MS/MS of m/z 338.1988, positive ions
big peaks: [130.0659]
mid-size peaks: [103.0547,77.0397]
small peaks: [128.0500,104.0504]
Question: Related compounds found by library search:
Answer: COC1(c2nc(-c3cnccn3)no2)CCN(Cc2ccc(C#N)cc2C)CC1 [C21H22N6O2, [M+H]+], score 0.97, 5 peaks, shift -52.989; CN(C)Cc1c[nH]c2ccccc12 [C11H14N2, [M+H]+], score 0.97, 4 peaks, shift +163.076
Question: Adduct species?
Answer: [M+H]+
Question: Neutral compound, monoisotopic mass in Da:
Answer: 337.1903
Question: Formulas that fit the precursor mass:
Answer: C16H24FN5O2 (+0.4 ppm), C13H25F2N5O3 (-3.0 ppm), C19H23N5O (+3.7 ppm), C14H23F4N5 (+7.6 ppm), C18H27NO5 (+7.7 ppm); 21 CHNOPSFCl formulas within 10 ppm
Question: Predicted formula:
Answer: C19H23N5O
Question: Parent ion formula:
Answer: C19H24N5O+
Question: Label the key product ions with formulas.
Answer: 130.0659 C9H8N+, 103.0547 C8H7+, 77.0397 C6H5+
Question: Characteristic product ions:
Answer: 77.0397 = phenyl
Question: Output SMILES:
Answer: Cc1cc(CN2CCC(C3CC3)C2c2n[nH]c(=O)n2C)ccc1C#N
Question: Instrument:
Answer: Bruker timsTOF Pro 2
Question: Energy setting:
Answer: 60 eV
Question: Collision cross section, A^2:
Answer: 183.9
